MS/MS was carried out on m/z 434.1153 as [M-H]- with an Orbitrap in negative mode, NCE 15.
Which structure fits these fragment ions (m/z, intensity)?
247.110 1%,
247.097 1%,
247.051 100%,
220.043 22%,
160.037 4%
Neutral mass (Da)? 435.1228
Formula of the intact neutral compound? C21H20F3N3O2S
Product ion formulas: 220.043 C11H10NO2S-
Proposed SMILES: CCN1C(=O)C(CC(=O)Nc2cccc(C)c2)SC1=Nc1cccc(C(F)(F)F)c1
Compound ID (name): 2-(3-ethyl-4-oxo-2-{[3-(trifluoromethyl)phenyl]imino}-1,3-thiazolidin-5-yl)-N-(3-methylphenyl)acetamide
